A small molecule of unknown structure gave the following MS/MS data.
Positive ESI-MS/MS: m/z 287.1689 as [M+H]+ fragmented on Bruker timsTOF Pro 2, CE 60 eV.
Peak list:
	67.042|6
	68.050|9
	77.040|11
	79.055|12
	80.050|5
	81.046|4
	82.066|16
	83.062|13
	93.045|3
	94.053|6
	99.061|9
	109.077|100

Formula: C13H20F2N4O
Smiles: Cn1cc(CCNC(=O)NC2CCC(F)(F)CC2)cn1
Name: 1-(4,4-difluorocyclohexyl)-3-[2-(1-methyl-1H-pyrazol-4-yl)ethyl]urea
